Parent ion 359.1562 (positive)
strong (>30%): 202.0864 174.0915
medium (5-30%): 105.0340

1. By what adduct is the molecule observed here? [M+H]+
2. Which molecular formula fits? C20H20F2N2O2
3. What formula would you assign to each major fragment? 202.0864 C12H12NO2+; 174.0915 C11H12NO+; 105.0340 C7H5O+
4. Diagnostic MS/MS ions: 105.0340 = benzoyl
5. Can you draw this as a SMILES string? O=C(NCCc1c(F)cccc1F)C1CCCN1C(=O)c1ccccc1
6. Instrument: Orbitrap ID-X
7. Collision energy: 15% (normalized)
